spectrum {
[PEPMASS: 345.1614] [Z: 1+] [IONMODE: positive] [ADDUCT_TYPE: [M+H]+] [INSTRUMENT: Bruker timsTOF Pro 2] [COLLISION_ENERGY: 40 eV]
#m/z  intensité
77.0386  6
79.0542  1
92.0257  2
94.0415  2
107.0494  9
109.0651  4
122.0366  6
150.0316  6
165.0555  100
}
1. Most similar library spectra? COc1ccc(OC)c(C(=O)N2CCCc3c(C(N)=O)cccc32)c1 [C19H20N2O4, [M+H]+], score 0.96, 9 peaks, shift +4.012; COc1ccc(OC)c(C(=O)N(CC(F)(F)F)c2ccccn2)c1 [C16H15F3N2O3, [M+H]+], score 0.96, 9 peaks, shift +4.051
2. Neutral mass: 344.1536
3. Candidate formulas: C13H29ClN2O4S (+1.4 ppm), C19H21FN2O3 (+1.5 ppm), C14H22ClFN6O (+3.9 ppm); 63 CHNOPSFCl formulas within 10 ppm
4. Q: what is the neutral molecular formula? C19H21FN2O3
5. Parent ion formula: C19H22FN2O3+
6. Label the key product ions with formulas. 165.0555 C9H9O3+, 122.0366 C7H6O2+, 109.0651 C7H9O+, 107.0494 C7H7O+, 77.0386 C6H5+
7. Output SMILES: c1ccc(N2CCCC2)c(NC(=O)c2cc(OC)ccc2OC)c1F
